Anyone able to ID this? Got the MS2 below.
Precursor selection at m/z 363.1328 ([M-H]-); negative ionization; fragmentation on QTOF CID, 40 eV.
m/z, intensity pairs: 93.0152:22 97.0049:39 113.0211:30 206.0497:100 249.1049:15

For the [M-H]- case the neutral comes to 363.1328 + 1.0073 = 364.1401 Da.
formula_candidates=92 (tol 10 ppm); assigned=C19H19F3N2O2; error=+0.6 ppm; rdbe=10
Can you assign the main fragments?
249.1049 C13H14FN2O2-, loss of C6H4F2
206.0497 C10H7FN2O2-, loss of C9H11F2
113.0211 C6H3F2-, loss of C13H15FN2O2
Portions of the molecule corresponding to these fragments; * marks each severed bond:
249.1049 *C(=O)NC(C(=O)NCc1ccc(F)cc1)C(C)C
206.0497 *C(=O)NC(*)C(=O)NCc1ccc(F)cc1
113.0211 *c1c(F)cccc1F
Candidate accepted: CC(C)C(NC(=O)c1c(F)cccc1F)C(=O)NCc1ccc(F)cc1, C19H19F3N2O2.
